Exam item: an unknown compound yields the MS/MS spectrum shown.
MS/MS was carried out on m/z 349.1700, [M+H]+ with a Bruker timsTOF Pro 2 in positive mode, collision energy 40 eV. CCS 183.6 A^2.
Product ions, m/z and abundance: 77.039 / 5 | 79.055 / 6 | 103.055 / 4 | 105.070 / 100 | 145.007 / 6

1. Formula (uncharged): C17H24N4O2S
2. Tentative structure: Cc1ccccc1CNC1CCN(S(=O)(=O)c2cnn(C)c2)CC1
